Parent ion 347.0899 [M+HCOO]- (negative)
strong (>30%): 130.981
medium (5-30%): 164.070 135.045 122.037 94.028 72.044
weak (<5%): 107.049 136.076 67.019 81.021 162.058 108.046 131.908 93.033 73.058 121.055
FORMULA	C12H18N2O5S
FRAGMENTS	130.981 C4H3O3S-; 122.037 C7H6O2-; 107.049 C7H7O-; 94.028 C5H4NO-; 72.044 C3H6NO-
SMILES	CNC(=O)CC1(O)CCCN(S(=O)(=O)c2ccco2)C1
INSTRUMENT	Bruker timsTOF Pro 2
COLLISION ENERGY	40 eV
CCS	171.2
